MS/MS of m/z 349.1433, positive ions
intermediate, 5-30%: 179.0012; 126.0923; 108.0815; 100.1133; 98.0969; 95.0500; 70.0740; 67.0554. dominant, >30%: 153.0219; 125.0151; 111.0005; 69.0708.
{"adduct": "[M+H]+", "neutral_mass": "348.1353", "formula": "C17H21ClN4O2", "precursor_ion": "C17H22ClN4O2+", "fragments": "179.0012 C8H4ClN2O+; 153.0219 C7H6ClN2+; 126.0923 C7H12NO+; 125.0151 C7H6Cl+; 111.0005 C6H4Cl+; 108.0815 C7H10N+; 98.0969 C6H12N+; 69.0708 C5H9+", "smiles": "c1(-c2noc(CCNC(=O)N(C)C3CCCC3)n2)cccc(Cl)c1", "instrument": "Bruker timsTOF Pro 2", "collision_energy": "60 eV", "ccs": "184.3"}
